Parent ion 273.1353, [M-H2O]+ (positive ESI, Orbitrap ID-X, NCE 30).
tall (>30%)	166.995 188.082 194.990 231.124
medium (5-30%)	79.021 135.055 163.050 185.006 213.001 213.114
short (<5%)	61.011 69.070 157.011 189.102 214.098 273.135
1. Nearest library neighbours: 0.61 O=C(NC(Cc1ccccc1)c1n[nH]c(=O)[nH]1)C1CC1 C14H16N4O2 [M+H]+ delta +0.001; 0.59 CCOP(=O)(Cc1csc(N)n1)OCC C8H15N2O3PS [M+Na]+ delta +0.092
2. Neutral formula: C16H21NO4
